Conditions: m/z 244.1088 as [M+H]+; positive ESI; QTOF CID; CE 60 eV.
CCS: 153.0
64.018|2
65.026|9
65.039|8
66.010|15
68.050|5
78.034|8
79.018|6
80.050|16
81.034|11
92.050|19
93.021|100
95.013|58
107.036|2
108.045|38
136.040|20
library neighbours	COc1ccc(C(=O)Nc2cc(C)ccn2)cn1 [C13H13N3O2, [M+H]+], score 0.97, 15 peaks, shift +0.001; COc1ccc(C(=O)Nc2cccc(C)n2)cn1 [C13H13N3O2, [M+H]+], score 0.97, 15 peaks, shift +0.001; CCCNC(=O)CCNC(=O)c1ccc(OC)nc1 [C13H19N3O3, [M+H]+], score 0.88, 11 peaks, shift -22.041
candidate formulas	C13H13N3O2 (+3.1 ppm), C10H17ClF3N (+5.6 ppm), C7H15F2N3O4 (-6.3 ppm), C8H13F4N3O (+8.4 ppm); 14 CHNOPSFCl formulas within 10 ppm
formula	C13H13N3O2
name	6-methoxy-N-(3-methylpyridin-2-yl)pyridine-3-carboxamide
smiles	COc1ccc(C(=O)Nc2ncccc2C)cn1
